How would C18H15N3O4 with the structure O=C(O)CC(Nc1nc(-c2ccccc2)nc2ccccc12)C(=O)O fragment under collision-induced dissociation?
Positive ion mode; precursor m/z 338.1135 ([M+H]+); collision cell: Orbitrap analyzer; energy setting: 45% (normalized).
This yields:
205.0758[12]
207.0914[15]
221.1071[8]
222.1024[10]
223.0863[6]
234.1022[83]
246.1022[2]
248.1177[100]
274.0971[10]
278.0922[10]
294.1234[5]
338.1132[4]
